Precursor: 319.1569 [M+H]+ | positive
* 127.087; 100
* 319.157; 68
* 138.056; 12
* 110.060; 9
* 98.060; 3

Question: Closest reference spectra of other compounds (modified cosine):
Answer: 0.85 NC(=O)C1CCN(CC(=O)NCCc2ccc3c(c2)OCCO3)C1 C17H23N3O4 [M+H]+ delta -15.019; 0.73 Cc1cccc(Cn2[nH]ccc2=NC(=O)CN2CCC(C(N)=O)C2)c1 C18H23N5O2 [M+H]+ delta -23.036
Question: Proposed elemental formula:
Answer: C16H19FN4O2
Question: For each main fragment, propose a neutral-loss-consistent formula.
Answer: 138.056 C7H8NO2+, 127.087 C6H11N2O+, 110.060 C6H8NO+, 98.060 C5H8NO+
Question: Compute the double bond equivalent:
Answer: 9
Question: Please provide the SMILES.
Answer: CN(Cc1cc(C#N)ccc1F)C(=O)CN1CCC(C(N)=O)C1
Question: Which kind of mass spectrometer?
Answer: Bruker timsTOF Pro 2
Question: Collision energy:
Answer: 20 eV
Question: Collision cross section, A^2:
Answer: 178.5
